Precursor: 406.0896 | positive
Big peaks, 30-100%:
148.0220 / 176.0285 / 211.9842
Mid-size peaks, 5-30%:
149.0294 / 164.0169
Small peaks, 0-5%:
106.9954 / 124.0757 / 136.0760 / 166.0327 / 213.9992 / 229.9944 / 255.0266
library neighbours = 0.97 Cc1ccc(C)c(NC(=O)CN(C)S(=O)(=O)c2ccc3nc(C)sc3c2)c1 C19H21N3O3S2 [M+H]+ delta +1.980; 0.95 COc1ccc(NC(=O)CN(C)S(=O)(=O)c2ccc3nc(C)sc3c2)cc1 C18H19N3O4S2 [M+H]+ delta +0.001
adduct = [M+H]+
formula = C18H19N3O4S2
fragments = 211.9842 C8H6NO2S2+, 149.0294 C8H7NS+, 148.0220 C8H6NS+
rdbe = 11
smiles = COc1cccc(NC(=O)CN(C)S(=O)(=O)c2ccc3nc(C)sc3c2)c1
instrument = Bruker timsTOF Pro 2
collision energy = 40 eV
ccs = 184.1
